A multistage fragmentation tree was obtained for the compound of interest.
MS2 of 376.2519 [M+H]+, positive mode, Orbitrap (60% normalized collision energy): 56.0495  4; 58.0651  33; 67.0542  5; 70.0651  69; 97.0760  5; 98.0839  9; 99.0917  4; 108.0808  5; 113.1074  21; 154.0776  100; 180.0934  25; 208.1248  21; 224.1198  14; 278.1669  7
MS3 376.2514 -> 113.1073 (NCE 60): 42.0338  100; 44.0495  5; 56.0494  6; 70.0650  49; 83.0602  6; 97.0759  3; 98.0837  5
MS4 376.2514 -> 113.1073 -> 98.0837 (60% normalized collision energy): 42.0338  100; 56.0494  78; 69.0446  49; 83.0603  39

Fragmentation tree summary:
C20H31FN5O+ -(C14H18FN3O)-> C6H13N2+ -(CH3)-> C5H10N2+
{"formula": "C20H30FN5O", "smiles": "CCc1ncnc(N2CCC(OCC#CCN3CCN(C)CC3)CC2)c1F"}
